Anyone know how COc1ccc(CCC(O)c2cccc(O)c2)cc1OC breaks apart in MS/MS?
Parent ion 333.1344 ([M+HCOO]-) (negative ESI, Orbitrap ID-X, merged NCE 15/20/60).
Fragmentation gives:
|mass/charge|INTENSITY|annotation|
|-----|-----|-----|
|44.998|53.6||
|93.034|6.6|C6H5O-|
|121.029|23.4|C7H5O2-|
|122.037|2.3|C7H6O2-|
|134.037|4.4|C8H6O2-|
|135.044|14.6|C8H7O2-|
|149.060|5.4|C9H9O2-|
|272.105|4.4|C16H16O4-|
|287.129|100.0||
